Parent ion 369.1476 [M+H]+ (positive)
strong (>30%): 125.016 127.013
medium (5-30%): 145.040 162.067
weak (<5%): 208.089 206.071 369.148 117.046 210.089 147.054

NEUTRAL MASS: 368.1404
FORMULA: C20H21ClN4O
DIAGNOSTIC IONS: 125.016 = chlorobenzyl
GROUPS: amide; tertiary amine; benzene ring; pyridine; piperidine; imidazole; aryl chloride
SMILES: O=C(NC1CCN(Cc2ccc(Cl)cc2)CC1)c1ccc2nccn2c1
INSTRUMENT: Bruker timsTOF Pro 2
COLLISION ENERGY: 40 eV
CCS: 193.3
